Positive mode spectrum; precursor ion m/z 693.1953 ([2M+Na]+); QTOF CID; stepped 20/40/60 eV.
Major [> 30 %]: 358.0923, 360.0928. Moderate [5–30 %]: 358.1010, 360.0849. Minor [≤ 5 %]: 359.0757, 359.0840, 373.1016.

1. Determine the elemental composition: C16H18ClN3O3
